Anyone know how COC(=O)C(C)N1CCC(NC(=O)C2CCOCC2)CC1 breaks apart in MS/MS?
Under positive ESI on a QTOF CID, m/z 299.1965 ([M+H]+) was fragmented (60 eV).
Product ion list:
67.054|53 "C5H7+"
68.050|32 "C4H6N+"
70.064|8 "C4H8N+"
81.070|7 "C6H9+"
82.065|47 "C5H8N+"
83.074|11 "C5H9N+"
84.080|13 "C5H10N+"
85.065|41 "C5H9O+"
88.075|38 "C4H10NO+"
94.065|14 "C6H8N+"
95.050|7 "C6H7O+"
96.080|10 "C6H10N+"
99.078|6
108.081|16 "C7H10N+"
110.097|100 "C7H12N+"
112.077|21 "C6H10NO+"
112.111|8 "C7H14N+"
142.123|38 "C8H16NO+"
170.119|5 "C9H16NO2+"
182.118|7 "C10H16NO2+"
